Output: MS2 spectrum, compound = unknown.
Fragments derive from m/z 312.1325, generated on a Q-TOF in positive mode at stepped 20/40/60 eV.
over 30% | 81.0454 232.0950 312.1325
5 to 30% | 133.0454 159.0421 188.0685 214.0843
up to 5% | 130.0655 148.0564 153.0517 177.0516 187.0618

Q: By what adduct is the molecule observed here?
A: [M+H]+
Q: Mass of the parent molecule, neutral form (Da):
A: 311.1245
Q: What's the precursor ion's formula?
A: C15H17F3N3O+
Q: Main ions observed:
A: 232.0950 C11H13F3NO+; 214.0843 C11H11F3N+; 188.0685 C9H9F3N+; 187.0618 C9H8F3N+; 177.0516 C11H7F2+; 159.0421 C8H6F3+; 133.0454 C9H6F+
Q: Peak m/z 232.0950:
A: C11H13F3NO+
Q: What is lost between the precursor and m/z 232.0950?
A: C4H4N2
Q: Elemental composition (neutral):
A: C15H16F3N3O
Q: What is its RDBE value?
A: 8
Q: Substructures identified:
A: tertiary amine, benzene ring, morpholine, imidazole, trifluoromethyl
Q: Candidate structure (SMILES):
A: FC(F)(F)c1ccc(C2CN(Cc3c[nH]cn3)CCO2)cc1
